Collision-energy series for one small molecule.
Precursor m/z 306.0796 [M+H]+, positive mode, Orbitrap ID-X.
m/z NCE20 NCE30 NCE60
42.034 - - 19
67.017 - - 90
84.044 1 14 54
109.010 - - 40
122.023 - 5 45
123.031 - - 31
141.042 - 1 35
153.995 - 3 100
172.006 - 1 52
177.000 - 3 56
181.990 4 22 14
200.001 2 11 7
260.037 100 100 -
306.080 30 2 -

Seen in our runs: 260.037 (C13H10NO3S+) tops the low-energy scan, 153.995 (C6H4NO2S+) tops the high-energy scan.
Q: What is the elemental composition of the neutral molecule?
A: C15H15NO4S
Q: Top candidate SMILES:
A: S(c1ccccc1)c1c(O)c(C(=O)OCC)c(C)[nH]c1=O
